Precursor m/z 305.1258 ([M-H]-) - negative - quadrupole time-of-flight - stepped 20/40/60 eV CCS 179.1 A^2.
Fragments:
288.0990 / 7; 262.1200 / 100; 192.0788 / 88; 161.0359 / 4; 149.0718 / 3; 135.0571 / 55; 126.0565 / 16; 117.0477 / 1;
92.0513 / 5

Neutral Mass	306.1328
Precursor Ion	C14H17N4O4-
Fragments	288.0990 C14H14N3O4-; 262.1200 C13H16N3O3-; 192.0788 C9H10N3O2-; 135.0571 C7H7N2O-; 126.0565 C6H8NO2-
Neutral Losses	H3N (ammonia) to 288.0990, CHNO (isocyanic acid) to 262.1200
Formula	C14H18N4O4
Rdbe	8
Groups	amide, imide, urea, benzene ring
Smiles	CCCC(=O)NCC(=O)Nc1cccc(C(=O)NC(N)=O)c1
